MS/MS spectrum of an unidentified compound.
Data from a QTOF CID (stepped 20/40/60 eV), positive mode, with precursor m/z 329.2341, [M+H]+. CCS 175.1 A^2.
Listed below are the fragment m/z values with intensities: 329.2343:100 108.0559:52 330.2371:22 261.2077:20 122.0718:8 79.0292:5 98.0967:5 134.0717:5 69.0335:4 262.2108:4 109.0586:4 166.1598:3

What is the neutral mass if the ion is [M+H]+? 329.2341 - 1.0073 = 328.2268 Da.
formula_candidates=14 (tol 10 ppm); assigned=C19H28N4O; error=+1.6 ppm; rdbe=8
Consistent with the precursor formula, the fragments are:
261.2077 C15H25N4+, loss of C4H4O
166.1598 C11H20N+, loss of C8H9N3O
134.0717 C7H8N3+, loss of C12H21NO
122.0718 C6H8N3+, loss of C13H21NO
108.0559 C5H6N3+, loss of C14H23NO
98.0967 C6H12N+, loss of C13H17N3O
79.0292 C4H3N2+, loss of C15H26N2O
69.0335 C4H5O+, loss of C15H24N4
The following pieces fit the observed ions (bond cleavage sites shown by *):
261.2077 *N1CCCCCC1C1CCN(c2ncccn2)CC1
98.0967 *C1CCCCCN1*
79.0292 *c1ncccn1
69.0335 *C(=O)C1CC1
Result: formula C19H28N4O, SMILES O=C(C1CC1)N1CCCCCC1C1CCN(c2ncccn2)CC1
